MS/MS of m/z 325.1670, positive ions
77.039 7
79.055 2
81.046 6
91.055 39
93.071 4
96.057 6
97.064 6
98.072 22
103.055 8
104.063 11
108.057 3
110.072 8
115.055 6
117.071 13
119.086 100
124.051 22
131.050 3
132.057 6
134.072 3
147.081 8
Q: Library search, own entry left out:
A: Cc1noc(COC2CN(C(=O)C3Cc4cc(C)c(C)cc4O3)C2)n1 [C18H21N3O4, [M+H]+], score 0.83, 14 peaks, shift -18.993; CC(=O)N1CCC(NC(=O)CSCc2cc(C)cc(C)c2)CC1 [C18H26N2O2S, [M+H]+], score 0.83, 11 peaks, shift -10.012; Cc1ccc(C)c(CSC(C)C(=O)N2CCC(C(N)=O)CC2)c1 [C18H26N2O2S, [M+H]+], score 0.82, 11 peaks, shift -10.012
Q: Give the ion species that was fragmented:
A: [M+H]+
Q: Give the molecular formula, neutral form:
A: C18H20N4O2
Q: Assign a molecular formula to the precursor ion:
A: C18H21N4O2+
Q: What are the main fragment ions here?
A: 124.051 C5H6N3O+, 119.086 C9H11+, 117.071 C9H9+, 98.072 C4H8N3+, 91.055 C7H7+
Q: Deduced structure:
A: Cc1cc(NC(=O)C2Cc3cc(C)c(C)cc3O2)n(CCC#N)n1
Q: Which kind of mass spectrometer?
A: Bruker timsTOF Pro 2
Q: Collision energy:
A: 60 eV
Q: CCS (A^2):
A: 183.1
